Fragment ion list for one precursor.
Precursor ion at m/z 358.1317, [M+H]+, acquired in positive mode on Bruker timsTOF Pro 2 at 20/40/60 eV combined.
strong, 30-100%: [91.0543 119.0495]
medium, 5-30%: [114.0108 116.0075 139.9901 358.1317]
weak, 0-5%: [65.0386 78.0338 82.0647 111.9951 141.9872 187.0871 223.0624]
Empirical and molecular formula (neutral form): C19H20ClN3O2
Structural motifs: amide; benzene ring; pyridine; piperidine; aryl chloride
Annotated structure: Cc1ccccc1C(=O)NC1CCN(C(=O)c2ccncc2Cl)CC1
